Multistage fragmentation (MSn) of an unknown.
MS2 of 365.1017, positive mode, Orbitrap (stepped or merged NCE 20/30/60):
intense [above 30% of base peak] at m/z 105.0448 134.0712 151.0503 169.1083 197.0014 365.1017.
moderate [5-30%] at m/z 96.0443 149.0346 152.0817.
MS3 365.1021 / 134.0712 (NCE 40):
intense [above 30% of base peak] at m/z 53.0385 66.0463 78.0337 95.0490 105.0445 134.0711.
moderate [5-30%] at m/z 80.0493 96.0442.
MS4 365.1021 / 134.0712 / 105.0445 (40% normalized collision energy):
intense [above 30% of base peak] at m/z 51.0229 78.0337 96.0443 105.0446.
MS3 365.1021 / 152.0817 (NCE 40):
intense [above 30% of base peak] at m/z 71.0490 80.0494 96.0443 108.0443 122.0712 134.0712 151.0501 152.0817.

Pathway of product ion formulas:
C14H17N6O4S+, minus C7H9N3O4S gives C7H8N3+, minus CH3N gives C6H5N2+
C14H17N6O4S+, minus C7H7N3O3S gives C7H10N3O+
{"adduct": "[M+H]+", "formula": "C14H16N6O4S", "smiles": "O=c1[nH]c2ccc(S(=O)(=O)NCc3nc(C4CCCO4)n[nH]3)cc2[nH]1"}
